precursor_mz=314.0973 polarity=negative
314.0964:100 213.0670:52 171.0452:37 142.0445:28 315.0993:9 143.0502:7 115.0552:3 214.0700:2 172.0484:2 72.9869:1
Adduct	[M-H]-
Formula	C16H17N3O2S
Smiles	Cc1ccc2occ(CC(=O)Nc3nnc(C(C)C)s3)c2c1
Instrument	Bruker timsTOF Pro 2
Collision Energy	20/40/60 eV combined
Ccs	181.1
